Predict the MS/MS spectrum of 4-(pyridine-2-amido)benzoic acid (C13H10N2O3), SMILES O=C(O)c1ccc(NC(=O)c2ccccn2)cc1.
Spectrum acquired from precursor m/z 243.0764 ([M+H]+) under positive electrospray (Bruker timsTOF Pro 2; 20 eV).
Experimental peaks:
78.034:493 106.029:494 120.045:999 225.066:602 243.077:171
Collision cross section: 157.8
